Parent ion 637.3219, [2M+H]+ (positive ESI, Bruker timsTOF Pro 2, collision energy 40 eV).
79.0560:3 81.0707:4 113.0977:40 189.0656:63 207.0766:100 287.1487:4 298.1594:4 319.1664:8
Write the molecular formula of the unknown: C17H22N2O4
Enter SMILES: COC1CCCCC1OC(=O)c1cccc(N2CCNC2=O)c1
